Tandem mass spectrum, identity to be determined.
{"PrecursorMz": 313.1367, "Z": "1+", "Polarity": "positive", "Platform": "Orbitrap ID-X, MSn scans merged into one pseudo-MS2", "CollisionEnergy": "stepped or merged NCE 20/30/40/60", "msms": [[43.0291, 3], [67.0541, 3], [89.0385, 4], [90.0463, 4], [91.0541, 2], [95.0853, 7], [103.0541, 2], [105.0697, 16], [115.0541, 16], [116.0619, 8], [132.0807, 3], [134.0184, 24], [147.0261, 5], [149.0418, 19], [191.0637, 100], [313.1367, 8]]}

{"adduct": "[M+H]+", "formula": "C18H20N2OS", "smiles": "c1(C)sc(NC(=O)C2CC3CCC2C3)nc1-c1ccccc1"}
